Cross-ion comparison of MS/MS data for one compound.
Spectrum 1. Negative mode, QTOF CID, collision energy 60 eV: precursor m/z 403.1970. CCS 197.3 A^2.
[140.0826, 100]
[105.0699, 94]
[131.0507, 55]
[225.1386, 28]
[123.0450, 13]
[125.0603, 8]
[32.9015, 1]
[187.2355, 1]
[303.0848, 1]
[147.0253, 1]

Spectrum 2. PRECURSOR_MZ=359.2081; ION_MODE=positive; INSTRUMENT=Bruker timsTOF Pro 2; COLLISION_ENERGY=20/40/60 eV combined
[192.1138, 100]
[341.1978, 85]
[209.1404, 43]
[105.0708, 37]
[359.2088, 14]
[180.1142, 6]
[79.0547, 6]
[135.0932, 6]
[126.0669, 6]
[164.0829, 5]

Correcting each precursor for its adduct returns 358.1988 from 403.1970 as [M+HCOO]-; 358.2008 from 359.2081 as [M+H]+.
FORMULA	C19H26N4O3
FRAGMENTS	from the [M+HCOO]- precursor, 140.0826 C6H10N3O-; 131.0507 C9H7O-; 125.0603 C7H9O2-; 123.0450 C7H7O2-; 105.0699 C8H9-
SMILES	Cc1cccc(CC(=O)NCC2CC(c3nn(C)c(=O)n3C)CC2O)c1
